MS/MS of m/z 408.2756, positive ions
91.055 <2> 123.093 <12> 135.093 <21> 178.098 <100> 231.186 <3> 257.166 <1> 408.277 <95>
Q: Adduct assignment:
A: [M+H]+
Q: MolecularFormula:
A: C24H33N5O
Q: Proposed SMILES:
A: O=C(NCc1cnc2n1CCCC2)N1CCC2(CCN(Cc3ccccc3)CC2)C1
Q: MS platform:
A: Bruker timsTOF Pro 2
Q: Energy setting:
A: stepped 20/40/60 eV
Q: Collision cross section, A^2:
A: 215.1
